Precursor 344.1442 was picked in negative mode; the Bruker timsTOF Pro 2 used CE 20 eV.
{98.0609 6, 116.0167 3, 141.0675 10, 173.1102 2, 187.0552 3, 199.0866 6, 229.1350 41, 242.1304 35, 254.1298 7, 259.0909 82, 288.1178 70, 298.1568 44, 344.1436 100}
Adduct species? [M-H]-. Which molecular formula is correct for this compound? C18H23N3O2S. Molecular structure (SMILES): N1(C(=O)CC)CSCC1C(=O)NCCc1c[nH]c2cc(C)ccc12.
